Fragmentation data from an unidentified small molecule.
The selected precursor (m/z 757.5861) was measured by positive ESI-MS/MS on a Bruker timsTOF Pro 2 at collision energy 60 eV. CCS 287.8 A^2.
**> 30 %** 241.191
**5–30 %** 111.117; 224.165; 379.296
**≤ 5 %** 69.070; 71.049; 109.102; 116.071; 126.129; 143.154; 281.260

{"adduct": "[2M+H]+", "formula": "C22H38N2O3", "smiles": "CCC1CCC(C(=O)NCC2CCC(CNC(=O)C3CCCO3)CC2)CC1"}
